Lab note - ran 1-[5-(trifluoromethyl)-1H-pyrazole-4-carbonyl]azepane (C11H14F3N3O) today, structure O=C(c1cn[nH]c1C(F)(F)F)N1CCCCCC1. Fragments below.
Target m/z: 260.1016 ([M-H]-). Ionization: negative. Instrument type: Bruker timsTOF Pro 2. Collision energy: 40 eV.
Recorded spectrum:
data <- data.frame(mass_to_charge = c(106.0037, 134.0098, 138.0111, 162.0046, 172.0520, 190.0992, 200.0830, 260.1025),
  rel = c(0.17, 0.56, 0.16, 0.24, 0.06, 0.24, 0.12, 1.00))
Collision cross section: 153.4
